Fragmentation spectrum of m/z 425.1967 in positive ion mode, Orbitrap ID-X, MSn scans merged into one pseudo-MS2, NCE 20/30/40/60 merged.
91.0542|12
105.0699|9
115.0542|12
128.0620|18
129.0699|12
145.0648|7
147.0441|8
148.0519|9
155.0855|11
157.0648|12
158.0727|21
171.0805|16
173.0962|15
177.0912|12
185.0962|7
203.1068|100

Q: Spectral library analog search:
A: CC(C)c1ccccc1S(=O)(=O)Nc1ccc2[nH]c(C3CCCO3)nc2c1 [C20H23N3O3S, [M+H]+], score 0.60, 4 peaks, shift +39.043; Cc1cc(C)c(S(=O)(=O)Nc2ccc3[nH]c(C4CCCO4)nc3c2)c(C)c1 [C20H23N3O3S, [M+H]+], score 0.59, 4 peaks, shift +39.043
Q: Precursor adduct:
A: [M+H]+
Q: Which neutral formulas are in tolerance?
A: C18H34ClFN4S2 (-0.8 ppm), C25H28O6 (+2.0 ppm), C23H33FO2S2 (-2.8 ppm); 67 CHNOPSFCl formulas within 5 ppm
Q: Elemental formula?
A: C25H28O6
Q: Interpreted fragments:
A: 203.1068 C13H15O2+, 158.0727 C11H10O+, 128.0620 C10H8+
Q: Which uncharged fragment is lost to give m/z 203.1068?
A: C12H14O4
Q: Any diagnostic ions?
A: 91.0542 = benzyl/tropylium
Q: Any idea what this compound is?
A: Dihydromunduletone
Q: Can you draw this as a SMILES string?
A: COc1c(CC(=O)c2cc3c(cc2O)OC(C)(C)C(O)C3)ccc2c1C=CC(C)(C)O2
